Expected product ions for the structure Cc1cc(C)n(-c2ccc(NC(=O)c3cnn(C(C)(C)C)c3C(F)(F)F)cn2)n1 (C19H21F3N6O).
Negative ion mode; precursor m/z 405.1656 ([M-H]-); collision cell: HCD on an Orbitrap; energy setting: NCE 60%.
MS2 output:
ProductMz	rel. int.	Annotation
64.0061	97
65.0140	518
68.9953	84	CF3-
87.0046	96
106.0031	193
121.0766	63	C7H9N2-
135.0170	1000	C4H2F3N2-
191.0795	87	C8H10F3N2-
